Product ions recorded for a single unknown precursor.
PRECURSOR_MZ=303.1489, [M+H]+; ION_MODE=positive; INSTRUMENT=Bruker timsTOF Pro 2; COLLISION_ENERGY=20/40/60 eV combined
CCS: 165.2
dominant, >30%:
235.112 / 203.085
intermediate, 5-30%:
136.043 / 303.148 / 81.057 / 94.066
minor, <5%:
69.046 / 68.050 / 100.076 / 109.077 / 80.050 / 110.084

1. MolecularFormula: C12H22N4O3S
2. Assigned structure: n1cc[nH]c1C1CC(OC)CN1CCNS(=O)(=O)CC
